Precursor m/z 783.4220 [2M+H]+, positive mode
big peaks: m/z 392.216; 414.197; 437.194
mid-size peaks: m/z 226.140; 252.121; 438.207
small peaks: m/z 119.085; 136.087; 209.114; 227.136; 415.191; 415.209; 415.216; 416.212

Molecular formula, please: C21H27F2N3O2. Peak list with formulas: 226.140 C13H18F2N+. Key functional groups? urea; benzene ring; piperidine; aryl fluoride. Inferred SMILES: Cc1noc(C)c1CCNC(=O)N1CCC(CCc2ccc(F)cc2F)CC1. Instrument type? Bruker timsTOF Pro 2. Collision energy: 40 eV. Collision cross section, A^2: 267.0.
